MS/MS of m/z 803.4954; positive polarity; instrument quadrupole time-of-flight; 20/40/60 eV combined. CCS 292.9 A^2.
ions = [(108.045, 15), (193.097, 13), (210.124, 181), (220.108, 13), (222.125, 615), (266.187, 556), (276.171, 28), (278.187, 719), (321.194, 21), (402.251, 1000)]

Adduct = [2M+H]+
Formula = C21H31N5O3
Fragments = 402.251 C21H32N5O3+, 278.187 C15H24N3O2+, 222.125 C11H16N3O2+
Groups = amide; lactam; methoxy; pyrazole
Smiles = c1(C2C(CNC(=O)c3cccn3C)CC(=O)N2C(C)(C)C)cnn(CCOC)c1
